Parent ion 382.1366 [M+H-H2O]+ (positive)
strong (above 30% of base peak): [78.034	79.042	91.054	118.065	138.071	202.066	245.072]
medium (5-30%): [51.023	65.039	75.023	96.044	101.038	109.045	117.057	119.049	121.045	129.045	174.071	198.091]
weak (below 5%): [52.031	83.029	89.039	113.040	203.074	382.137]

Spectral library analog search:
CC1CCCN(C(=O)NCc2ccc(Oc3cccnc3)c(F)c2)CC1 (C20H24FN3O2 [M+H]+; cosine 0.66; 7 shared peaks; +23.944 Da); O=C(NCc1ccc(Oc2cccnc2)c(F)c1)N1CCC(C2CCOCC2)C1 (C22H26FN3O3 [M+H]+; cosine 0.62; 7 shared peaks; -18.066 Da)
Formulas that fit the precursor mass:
C12H21F3N7O3P (+0.8 ppm), C21H19F2N3O3 (+1.1 ppm), C18H20F3N3O4 (-1.8 ppm), C10H26N9O2PS2 (+2.6 ppm), C12H26Cl2F3N5O2 (-4.2 ppm); 66 CHNOPSFCl formulas within 5 ppm
So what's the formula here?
C21H19F2N3O3
Product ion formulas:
245.072 C13H10FN2O2+; 202.066 C12H9FNO+; 138.071 C8H9FN+; 91.054 C7H7+; 79.042 C5H5N+
Molecular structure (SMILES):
O=C(NCc1ccc(Oc2cccnc2)c(F)c1)NCC(O)c1ccc(F)cc1
Which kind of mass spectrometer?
Orbitrap ID-X, MSn scans merged into one pseudo-MS2
Collision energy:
stepped or merged NCE 20/30/40/60
